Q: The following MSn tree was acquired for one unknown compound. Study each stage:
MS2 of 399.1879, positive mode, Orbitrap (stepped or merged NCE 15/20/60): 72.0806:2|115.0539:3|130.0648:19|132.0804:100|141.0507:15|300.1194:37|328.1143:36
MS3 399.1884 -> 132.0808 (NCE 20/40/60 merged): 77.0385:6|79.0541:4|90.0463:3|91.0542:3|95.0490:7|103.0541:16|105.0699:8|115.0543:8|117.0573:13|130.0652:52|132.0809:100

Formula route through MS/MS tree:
C23H25F2N2O2+ -(C14H15F2NO2)-> C9H10N+
{"adduct": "[M+H]+", "formula": "C23H24F2N2O2", "smiles": "O=C(C1Cc2ccccc2CN1C(=O)Cc1ccc(C(F)F)cc1)N1CCCC1"}
